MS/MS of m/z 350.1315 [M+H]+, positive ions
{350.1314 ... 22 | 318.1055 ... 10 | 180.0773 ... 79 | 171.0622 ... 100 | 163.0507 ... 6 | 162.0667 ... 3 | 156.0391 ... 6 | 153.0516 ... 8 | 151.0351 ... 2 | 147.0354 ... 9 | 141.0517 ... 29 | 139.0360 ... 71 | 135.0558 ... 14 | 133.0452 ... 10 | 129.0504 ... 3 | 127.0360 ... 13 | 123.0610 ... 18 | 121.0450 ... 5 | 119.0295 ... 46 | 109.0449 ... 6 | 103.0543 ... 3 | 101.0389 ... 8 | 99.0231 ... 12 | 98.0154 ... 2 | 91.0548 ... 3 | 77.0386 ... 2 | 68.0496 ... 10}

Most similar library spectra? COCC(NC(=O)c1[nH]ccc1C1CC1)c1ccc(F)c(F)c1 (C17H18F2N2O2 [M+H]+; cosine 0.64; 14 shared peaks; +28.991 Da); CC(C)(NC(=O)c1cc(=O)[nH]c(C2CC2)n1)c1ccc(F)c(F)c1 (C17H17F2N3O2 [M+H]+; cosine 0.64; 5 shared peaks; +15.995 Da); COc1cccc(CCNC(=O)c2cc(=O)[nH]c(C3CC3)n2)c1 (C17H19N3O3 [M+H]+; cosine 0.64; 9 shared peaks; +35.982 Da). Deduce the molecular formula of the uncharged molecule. C17H17F2N3O3. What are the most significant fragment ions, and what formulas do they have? 180.0773 C8H10N3O2+; 171.0622 C9H9F2O+; 141.0517 C8H7F2+; 139.0360 C8H5F2+; 119.0295 C8H4F+. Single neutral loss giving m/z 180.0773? C9H8F2O. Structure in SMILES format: COCC(NC(=O)c1cc(=O)[nH]c(C2CC2)n1)c1ccc(F)c(F)c1. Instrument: Bruker timsTOF Pro 2. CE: stepped 20/40/60 eV. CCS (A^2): 188.3.
